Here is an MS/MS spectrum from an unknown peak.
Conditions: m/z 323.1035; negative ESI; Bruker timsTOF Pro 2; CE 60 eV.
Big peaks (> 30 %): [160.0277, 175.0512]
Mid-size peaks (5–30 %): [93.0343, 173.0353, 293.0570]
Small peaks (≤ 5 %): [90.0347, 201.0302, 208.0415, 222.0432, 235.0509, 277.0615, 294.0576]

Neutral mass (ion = [M-H]-): 323.1035 + 1.0073 = 324.1108 Da.
Note: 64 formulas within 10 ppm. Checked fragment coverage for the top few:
C18H16N2O4 -0.7 ppm, 98%
C13H17ClN6O2 +1.9 ppm, 99%
C11H16N8O2S -2.8 ppm, 98%
Rather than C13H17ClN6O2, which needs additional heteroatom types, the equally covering C18H16N2O4 is selected (-0.7 ppm, RDBE 12).
Annotated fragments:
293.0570 C16H9N2O4-, loss of C2H6
175.0512 C9H7N2O2-, loss of C9H8O2
173.0353 C9H5N2O2-, loss of C9H10O2
160.0277 C8H4N2O2-, loss of C10H11O2
93.0343 C6H5O-, loss of C12H10N2O3
Pieces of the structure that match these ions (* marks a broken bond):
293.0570 *Oc1ccccc1C(=O)Nc1ccc2c(c1)C(=O)N(C)C2=O
175.0512 *Nc1ccc2c(c1)C(=O)N(C)C2=O
173.0353 *Nc1ccc2c(c1)C(=O)N(C)C2=O
160.0277 *Nc1ccc2c(c1)C(=O)N(*)C2=O
In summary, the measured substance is CCOc1ccccc1C(=O)Nc1ccc2c(c1)C(=O)N(C)C2=O, of composition C18H16N2O4.
